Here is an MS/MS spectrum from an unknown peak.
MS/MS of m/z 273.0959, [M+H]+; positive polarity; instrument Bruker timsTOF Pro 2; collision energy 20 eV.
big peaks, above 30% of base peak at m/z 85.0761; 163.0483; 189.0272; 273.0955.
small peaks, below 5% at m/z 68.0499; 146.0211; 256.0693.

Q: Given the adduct [M+H]+, what is the neutral mass? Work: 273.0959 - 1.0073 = 272.0886 Da.
Exam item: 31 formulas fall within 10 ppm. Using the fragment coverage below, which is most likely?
C11H11F3N4O +0.5 ppm, 100%
C9H8N10O +1.4 ppm, 100%
C9H16N6S2 +3.1 ppm, 100%
The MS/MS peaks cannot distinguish C11H11F3N4O from C9H8N10O. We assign C11H11F3N4O (+0.5 ppm error, RDBE 7).
Fragments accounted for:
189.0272 C7H4F3N2O+, loss of C4H8N2
163.0483 C6H6F3N2+, loss of C5H6N2O
85.0761 C4H9N2+, loss of C7H3F3N2O
Structural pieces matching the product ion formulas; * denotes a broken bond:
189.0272 *C(=O)Nc1cc(C(F)(F)F)ccn1
163.0483 *Nc1cc(C(F)(F)F)ccn1
85.0761 *NCCCC#N
Identity: 3-(3-cyanopropyl)-1-[4-(trifluoromethyl)pyridin-2-yl]urea, C11H11F3N4O, structure N#CCCCNC(=O)Nc1cc(C(F)(F)F)ccn1.
